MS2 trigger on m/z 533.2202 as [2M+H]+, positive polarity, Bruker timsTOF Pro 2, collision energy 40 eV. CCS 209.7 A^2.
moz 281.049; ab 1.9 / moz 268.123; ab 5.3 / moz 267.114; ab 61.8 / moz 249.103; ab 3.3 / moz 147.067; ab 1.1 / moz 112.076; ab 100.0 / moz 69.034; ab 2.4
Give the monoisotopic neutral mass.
266.1067
Which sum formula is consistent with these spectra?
C13H15FN2O3
Suggested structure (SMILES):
CC1CC(=O)NC(C(=O)Nc2cccc(F)c2O)C1
